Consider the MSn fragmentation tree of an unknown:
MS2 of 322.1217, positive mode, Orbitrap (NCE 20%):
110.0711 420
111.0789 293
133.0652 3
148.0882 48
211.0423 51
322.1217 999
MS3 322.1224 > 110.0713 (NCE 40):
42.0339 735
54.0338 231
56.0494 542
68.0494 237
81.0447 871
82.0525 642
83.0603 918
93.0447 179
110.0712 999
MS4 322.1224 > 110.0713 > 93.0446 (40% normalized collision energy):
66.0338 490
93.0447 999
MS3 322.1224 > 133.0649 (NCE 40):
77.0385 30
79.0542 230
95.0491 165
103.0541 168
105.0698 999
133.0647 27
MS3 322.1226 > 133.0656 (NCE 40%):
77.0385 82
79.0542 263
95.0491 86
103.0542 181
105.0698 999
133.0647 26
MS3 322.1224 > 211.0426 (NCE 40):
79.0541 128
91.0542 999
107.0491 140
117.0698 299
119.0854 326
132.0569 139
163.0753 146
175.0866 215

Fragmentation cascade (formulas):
C15H20N3O3S+ -(C10H12O3S)-> C5H8N3+ -(H3N)-> C5H5N2+
C15H20N3O3S+ -(C6H11N3O2S)-> C9H9O+
C15H20N3O3S+ -(C6H11N3O2S)-> C9H9O+
C15H20N3O3S+ -(C5H9N3)-> C10H11O3S+
ADDUCT	[M+H]+
FORMULA	C15H19N3O3S
SMILES	CN(c1ccn(C)n1)S(=O)(=O)c1ccc2c(c1)CC(C)(C)O2
